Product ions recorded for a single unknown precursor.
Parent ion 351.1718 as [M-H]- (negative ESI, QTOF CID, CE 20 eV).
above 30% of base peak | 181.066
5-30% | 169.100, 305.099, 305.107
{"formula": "C21H24N2O3", "smiles": "CC(NC(=O)C1c2ccccc2Oc2ccccc21)C(=O)NC(C)(C)C"}
